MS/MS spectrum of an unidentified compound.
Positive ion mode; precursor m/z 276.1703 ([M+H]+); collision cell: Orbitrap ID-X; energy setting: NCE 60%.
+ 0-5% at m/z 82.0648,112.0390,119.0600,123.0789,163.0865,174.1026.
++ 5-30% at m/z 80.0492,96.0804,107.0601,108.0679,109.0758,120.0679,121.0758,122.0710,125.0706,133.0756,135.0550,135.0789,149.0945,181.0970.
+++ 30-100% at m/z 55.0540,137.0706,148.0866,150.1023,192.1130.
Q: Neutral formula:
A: C15H21N3O2
Q: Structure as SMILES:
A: CN(C(=O)CC1CC1)c1ccc(N2CCOCC2)nc1
